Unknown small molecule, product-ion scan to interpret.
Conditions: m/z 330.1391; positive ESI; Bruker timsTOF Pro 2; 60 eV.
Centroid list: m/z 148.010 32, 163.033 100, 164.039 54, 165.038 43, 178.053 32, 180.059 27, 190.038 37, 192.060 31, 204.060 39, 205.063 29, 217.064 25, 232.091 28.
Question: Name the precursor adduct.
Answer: [M+H]+
Question: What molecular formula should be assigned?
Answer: C16H19N5OS
Question: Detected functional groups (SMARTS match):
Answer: pyrrolidine, thiophene, pyrimidine
Question: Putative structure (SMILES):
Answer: CCc1nc(C2CCCN2c2ncnc3sc(CC)cc23)no1
